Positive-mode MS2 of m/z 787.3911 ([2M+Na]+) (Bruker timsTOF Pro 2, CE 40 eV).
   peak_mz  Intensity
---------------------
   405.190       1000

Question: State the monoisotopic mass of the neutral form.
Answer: 382.2005
Question: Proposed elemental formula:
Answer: C21H26N4O3
Question: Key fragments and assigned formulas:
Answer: 405.190 C21H26N4NaO3+
